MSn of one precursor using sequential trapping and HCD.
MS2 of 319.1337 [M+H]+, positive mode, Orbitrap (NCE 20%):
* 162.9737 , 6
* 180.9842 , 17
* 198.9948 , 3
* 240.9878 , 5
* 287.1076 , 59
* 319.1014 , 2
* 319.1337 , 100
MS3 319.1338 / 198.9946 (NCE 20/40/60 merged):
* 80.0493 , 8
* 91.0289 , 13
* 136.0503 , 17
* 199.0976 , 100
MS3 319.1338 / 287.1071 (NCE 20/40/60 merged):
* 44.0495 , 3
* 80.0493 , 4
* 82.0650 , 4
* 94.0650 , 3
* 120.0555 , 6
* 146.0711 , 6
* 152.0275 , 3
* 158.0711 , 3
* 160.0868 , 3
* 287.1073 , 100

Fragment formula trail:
C14H19N6OS+, minus CH4O gives C13H15N6S+
- Which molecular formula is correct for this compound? C14H18N6OS
- Canonical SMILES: COCc1nsc(N2CC3CN(c4cnccn4)CC3C2)n1
